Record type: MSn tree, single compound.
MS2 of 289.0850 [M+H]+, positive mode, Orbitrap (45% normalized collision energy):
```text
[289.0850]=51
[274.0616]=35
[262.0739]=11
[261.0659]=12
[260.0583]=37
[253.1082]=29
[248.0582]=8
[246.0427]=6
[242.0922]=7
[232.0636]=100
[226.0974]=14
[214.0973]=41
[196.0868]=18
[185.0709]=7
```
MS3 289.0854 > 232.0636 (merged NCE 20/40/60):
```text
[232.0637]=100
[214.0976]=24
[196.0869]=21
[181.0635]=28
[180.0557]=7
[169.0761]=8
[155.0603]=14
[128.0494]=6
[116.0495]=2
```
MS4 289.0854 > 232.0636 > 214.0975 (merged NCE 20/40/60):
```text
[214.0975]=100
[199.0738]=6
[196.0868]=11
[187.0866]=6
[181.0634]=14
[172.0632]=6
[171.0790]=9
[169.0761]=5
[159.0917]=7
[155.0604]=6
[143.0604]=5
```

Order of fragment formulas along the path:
C14H14ClN4O+ -(C2H3NO)-> C12H11ClN3+
- What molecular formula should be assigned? C14H13ClN4O
- SMILES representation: Cc1ccc2c(c1)C(=O)N(C)c1cnc(Cl)nc1N2C
